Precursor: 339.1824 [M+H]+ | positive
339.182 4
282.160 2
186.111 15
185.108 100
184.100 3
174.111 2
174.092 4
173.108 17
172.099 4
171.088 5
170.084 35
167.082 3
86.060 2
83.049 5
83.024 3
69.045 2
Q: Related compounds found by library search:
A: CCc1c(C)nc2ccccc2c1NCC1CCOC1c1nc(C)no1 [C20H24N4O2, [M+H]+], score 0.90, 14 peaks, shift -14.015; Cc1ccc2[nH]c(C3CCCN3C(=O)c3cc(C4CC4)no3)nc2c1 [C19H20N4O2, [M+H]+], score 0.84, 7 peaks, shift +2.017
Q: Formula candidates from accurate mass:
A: C19H22N4O2 (+2.5 ppm), C12H19FN10O (+7.1 ppm), C13H27ClN4O4 (+9.0 ppm); 38 CHNOPSFCl formulas within 10 ppm
Q: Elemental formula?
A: C19H22N4O2
Q: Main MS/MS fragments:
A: 185.108 C12H13N2+; 173.108 C11H13N2+; 172.099 C11H12N2+; 170.084 C11H10N2+; 83.049 C5H7O+
Q: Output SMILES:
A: n1c(C)noc1C1OCCC1CNc1c(C)cnc2c(C)cccc12
Q: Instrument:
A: Bruker timsTOF Pro 2
Q: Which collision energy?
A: 40 eV
Q: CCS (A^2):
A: 181.1
